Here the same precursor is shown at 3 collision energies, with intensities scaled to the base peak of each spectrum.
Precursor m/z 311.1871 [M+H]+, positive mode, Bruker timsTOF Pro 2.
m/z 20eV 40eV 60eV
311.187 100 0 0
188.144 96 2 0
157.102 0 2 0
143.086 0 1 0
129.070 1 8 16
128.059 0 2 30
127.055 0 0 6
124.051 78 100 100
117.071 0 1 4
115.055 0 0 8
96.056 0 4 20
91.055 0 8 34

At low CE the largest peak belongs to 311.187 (C18H23N4O+); by high CE, 124.051 (C5H6N3O+) is largest.
fragments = 188.144 C13H18N+, 129.070 C10H9+, 124.051 C5H6N3O+, 96.056 C4H6N3+, 91.055 C7H7+
formula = C18H22N4O
smiles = Cn1nccc1NC(=O)N1CC(c2ccccc2)C2(CCC2)C1
name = N-(1-methyl-1H-pyrazol-5-yl)-8-phenyl-6-azaspiro[3.4]octane-6-carboxamide
